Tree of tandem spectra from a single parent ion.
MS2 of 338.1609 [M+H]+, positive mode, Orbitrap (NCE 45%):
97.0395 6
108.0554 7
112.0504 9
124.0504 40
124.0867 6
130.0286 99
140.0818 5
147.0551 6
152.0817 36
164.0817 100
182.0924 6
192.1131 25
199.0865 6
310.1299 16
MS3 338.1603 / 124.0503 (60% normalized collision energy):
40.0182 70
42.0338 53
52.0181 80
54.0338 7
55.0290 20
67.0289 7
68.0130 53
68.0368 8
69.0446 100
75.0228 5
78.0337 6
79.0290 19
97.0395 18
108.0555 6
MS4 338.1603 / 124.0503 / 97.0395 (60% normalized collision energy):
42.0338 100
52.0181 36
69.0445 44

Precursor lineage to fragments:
C18H20N5O2+, minus C13H14N2O gives C5H6N3O+, minus CHN gives C4H5N2O+
{"formula": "C18H19N5O2", "smiles": "CCOc1nccnc1N1CCC(NC(=O)c2ccc(C#N)cc2)C1", "name": "4-CYANO-N-[1-(3-ETHOXYPYRAZIN-2-YL)PYRROLIDIN-3-YL]BENZAMIDE"}
